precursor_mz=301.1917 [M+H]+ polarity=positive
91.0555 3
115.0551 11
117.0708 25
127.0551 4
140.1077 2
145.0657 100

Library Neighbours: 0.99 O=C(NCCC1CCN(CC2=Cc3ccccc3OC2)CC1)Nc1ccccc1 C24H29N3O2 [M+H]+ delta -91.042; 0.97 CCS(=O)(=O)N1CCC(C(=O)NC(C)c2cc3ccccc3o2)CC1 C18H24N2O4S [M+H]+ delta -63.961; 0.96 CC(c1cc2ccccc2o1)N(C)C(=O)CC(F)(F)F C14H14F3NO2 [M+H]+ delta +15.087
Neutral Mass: 300.1838
Candidate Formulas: C11H24N8S (-0.1 ppm), C18H24N2O2 (+2.2 ppm), C8H25FN8OS (-3.9 ppm), C15H28ClF3 (+4.2 ppm); 17 CHNOPSFCl formulas within 10 ppm
Formula: C18H24N2O2
Fragments: 145.0657 C10H9O+, 127.0551 C10H7+, 117.0708 C9H9+, 115.0551 C9H7+, 91.0555 C7H7+
Rdbe: 8
Smiles: CC(=O)NC1CCC(NC(C)c2cc3ccccc3o2)CC1
Instrument: Bruker timsTOF Pro 2
Collision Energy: 40 eV
Ccs: 175.1
